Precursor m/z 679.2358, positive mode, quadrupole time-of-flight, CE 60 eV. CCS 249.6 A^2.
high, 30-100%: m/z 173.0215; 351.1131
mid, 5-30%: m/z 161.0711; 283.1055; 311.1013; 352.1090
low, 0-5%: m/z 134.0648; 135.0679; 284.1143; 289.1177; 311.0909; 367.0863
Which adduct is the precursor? [2M+Na]+. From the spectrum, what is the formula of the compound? C15H18F2N2O4. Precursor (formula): C30H36F4N4NaO8+. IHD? 7. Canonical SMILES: COc1cccc(C(=O)NC2CCCCNC2=O)c1OC(F)F. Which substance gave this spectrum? 2-(difluoromethoxy)-3-methoxy-N-(2-oxoazepan-3-yl)benzamide.
